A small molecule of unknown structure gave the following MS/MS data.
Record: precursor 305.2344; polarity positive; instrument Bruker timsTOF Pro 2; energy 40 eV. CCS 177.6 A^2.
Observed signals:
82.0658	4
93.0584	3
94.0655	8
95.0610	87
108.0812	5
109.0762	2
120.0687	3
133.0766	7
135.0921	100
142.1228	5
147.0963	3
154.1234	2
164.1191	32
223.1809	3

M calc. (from [M+NH4]+): 305.2344 - 18.0338 = 287.2006 Da
Even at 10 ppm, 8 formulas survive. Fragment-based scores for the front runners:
C14H26FN3O2 -1.2 ppm, 5%
C17H25N3O +2.8 ppm, 98%
C15H30NO2P -2.9 ppm, 4%
C10H22FN9 +8.2 ppm, 41%
Looks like C17H25N3O is the answer: fragments fit, +2.8 ppm, RDBE 7.
Breaking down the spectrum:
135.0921 C8H11N2+, loss of C9H18N2O
133.0766 C8H9N2+, loss of C9H20N2O
108.0812 C7H10N+, loss of C10H19N3O
95.0610 C5H7N2+, loss of C12H22N2O
94.0655 C6H8N+, loss of C11H21N3O
82.0658 C5H8N+, loss of C12H21N3O
All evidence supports C17H25N3O with the connectivity CN1CCC(CNC(=O)c2cc(C3CC3)[nH]c2C2CC2)C1.
